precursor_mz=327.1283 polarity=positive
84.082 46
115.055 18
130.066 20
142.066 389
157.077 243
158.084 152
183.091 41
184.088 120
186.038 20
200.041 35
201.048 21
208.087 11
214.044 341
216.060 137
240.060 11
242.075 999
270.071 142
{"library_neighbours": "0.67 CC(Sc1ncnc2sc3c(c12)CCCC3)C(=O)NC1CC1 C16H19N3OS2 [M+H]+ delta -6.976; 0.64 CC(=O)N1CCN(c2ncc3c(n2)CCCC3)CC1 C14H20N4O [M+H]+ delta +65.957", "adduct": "[M+H]+", "formula": "C17H18N4OS", "fragments": "270.071 C14H12N3OS+, 242.075 C13H12N3S+, 214.044 C11H8N3S+", "smiles": "Cc1cc2nnc(SC(C)C(=O)NC3CC3)n2c2ccccc12", "instrument": "Bruker timsTOF Pro 2", "collision_energy": "40 eV", "ccs": "175.2"}
